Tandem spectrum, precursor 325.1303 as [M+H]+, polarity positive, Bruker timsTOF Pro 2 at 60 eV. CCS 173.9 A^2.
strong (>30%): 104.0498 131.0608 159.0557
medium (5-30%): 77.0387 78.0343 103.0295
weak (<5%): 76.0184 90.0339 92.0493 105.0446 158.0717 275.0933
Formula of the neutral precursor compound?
C17H16N4O3
Annotation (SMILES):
COC(=O)Nc1ccc(NC(=O)c2cn3c(C)cccc3n2)cc1
